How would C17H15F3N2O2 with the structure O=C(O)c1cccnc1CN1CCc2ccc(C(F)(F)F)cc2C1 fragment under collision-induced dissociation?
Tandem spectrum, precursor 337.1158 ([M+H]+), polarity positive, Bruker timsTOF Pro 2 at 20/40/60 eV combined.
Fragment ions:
BEGIN PEAKS
337.118 <100>
293.127 <7>
214.085 <42>
185.057 <5>
165.057 <9>
147.058 <8>
136.040 <11>
92.050 <5>
END PEAKS
Collision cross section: 174.9
